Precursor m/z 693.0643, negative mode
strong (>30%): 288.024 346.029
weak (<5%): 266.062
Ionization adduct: [2M-H]-
What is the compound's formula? C17H11ClFNO4
Annotate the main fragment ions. 266.062 C16H9FNO2-
Compound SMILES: O=C(O)COc1cccc(C=C(Cl)c2nc3cc(F)ccc3o2)c1
Which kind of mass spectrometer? Bruker timsTOF Pro 2
Collision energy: 40 eV
Collision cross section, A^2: 235.7
